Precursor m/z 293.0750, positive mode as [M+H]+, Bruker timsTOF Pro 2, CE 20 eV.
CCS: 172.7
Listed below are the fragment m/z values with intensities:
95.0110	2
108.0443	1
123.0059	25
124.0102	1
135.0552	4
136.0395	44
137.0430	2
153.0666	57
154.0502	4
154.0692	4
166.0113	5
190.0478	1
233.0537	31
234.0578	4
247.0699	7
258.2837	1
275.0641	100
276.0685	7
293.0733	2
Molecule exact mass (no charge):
292.0671
Which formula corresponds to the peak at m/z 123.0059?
C4H2F3O+
Predicted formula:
C11H11F3N2O4
Inferred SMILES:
O=C(O)CC(NC(=O)c1cc(C2CC2)on1)C(F)(F)F
